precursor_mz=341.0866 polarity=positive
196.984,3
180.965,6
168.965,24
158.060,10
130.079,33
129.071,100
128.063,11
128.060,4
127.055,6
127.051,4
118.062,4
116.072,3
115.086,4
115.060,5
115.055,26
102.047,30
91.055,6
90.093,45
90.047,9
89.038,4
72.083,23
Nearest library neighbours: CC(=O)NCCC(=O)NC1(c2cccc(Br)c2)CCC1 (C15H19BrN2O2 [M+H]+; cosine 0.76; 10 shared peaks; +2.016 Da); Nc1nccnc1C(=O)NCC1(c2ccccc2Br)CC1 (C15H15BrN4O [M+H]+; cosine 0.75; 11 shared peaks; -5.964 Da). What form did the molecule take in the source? [M+H]+. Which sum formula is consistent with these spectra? C15H21BrN2O2. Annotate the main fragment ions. 130.079 C10H10+; 129.071 C10H9+; 90.093 C4H12NO+. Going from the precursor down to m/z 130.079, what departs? C5H12BrN2O2. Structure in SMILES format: CN(C(=O)NCC1(c2cccc(Br)c2)CC1)C(C)CO. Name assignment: 1-{[1-(3-bromophenyl)cyclopropyl]methyl}-3-(1-hydroxypropan-2-yl)-3-methylurea. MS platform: Bruker timsTOF Pro 2. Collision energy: 60 eV. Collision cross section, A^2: 166.7.
